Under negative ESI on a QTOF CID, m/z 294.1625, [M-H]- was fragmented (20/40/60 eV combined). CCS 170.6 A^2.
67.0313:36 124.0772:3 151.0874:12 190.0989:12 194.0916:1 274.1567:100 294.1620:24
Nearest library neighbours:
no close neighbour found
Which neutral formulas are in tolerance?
C15H22FN3O2 (+0.6 ppm), C16H26NO2P (-1.1 ppm), C17H26ClNO (-1.7 ppm), C12H23F2N3O3 (-3.3 ppm), C8H19F2N9O (+5.8 ppm); 14 CHNOPSFCl formulas within 10 ppm
From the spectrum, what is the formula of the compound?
C15H22FN3O2
Which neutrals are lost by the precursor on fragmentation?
FH (hydrogen fluoride) to 274.1567
Predicted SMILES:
O=C(NC1CCCCC1F)c1ccnn1C1CCOCC1
